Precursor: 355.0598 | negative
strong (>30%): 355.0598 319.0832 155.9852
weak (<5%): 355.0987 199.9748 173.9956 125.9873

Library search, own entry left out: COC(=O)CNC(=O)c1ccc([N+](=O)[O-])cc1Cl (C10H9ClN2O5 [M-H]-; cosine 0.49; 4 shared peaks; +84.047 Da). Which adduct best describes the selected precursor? [M-H]-. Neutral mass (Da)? 356.0676. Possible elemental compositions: C17H13ClN4O3 (-1.5 ppm), C11H18Cl2F4N2O2 (-3.0 ppm), C12H16ClF3N4OS (-4.1 ppm); 73 CHNOPSFCl formulas within 5 ppm. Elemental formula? C17H13ClN4O3. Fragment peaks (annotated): 319.0832 C17H11N4O3-; 155.9852 C6H3ClNO2-. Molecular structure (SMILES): Cc1cc(NC(=O)c2cc([N+](=O)[O-])ccc2Cl)n(-c2ccccc2)n1. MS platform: Orbitrap ID-X. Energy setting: NCE 20%.
